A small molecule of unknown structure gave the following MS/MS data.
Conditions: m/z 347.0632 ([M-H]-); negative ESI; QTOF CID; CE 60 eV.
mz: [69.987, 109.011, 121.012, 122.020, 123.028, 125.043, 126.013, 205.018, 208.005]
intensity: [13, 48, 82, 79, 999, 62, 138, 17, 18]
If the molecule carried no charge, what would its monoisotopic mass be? 348.0699
Precursor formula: C17H16ClN2O2S-
Top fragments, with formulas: 126.013 C6H5ClN-; 125.043 C7H9S-; 123.028 C7H7S-; 122.020 C7H6S-; 121.012 C7H5S-; 109.011 C6H5S-
Fragment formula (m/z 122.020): C7H6S-
Which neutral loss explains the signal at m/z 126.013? C11H11NO2S
What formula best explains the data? C17H17ClN2O2S
Calculate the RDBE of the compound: 10
Notes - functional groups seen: amide, benzene ring, thiophene, aryl chloride
Proposed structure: c1c(C(=O)N(C)CC(=O)Nc2cccc(Cl)c2)sc2c1CCC2
